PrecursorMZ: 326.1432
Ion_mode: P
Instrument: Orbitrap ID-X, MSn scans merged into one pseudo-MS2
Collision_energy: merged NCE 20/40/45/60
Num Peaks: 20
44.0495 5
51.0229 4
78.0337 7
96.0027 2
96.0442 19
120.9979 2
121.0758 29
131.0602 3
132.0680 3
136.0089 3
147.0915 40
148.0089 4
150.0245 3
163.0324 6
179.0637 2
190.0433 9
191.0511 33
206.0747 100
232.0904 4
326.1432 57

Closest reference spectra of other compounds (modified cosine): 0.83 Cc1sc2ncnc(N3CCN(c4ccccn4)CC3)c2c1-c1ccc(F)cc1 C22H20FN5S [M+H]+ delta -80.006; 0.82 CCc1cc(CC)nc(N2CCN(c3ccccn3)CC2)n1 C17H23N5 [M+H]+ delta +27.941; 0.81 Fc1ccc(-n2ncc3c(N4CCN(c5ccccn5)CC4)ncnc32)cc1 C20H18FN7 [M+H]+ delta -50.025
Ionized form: [M+H]+
Neutral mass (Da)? 325.1361
Best-fit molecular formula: C17H19N5S
Which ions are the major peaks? 206.0747 C10H12N3S+, 191.0511 C9H9N3S+, 190.0433 C9H8N3S+, 163.0324 C8H7N2S+, 147.0915 C9H11N2+, 121.0758 C7H9N2+, 78.0337 C5H4N+, 44.0495 C2H6N+
Can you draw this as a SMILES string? CCc1cc2c(N3CCN(c4ccccn4)CC3)ncnc2s1
